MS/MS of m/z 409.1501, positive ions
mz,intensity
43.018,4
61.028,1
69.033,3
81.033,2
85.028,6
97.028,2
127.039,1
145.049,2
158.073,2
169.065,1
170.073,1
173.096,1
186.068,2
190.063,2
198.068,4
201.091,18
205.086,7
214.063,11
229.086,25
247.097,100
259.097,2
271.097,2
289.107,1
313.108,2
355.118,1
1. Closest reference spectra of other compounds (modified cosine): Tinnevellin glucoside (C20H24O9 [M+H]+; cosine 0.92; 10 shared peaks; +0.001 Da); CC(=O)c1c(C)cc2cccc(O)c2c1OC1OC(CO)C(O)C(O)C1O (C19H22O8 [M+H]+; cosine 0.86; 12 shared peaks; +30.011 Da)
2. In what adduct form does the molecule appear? [M+H]+
3. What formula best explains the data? C20H24O9
4. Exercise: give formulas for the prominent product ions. 247.097 C14H15O4+; 229.086 C14H13O3+; 201.091 C13H13O2+
5. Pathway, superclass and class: Polyketides / Naphthalenes / Naphthalenes and derivatives
6. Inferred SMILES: C1(Oc2cc(OC)cc3cc(C)c(C(C)=O)c(O)c23)OC(CO)C(O)C(O)C1O
7. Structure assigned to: Torachrysone 8-O-Glucoside
8. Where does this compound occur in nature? Rheum webbianum, Rheum australe, Rumex patientia, Rumex nepalensis and others
9. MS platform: Orbitrap ID-X
10. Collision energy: stepped or merged NCE 15/20/60
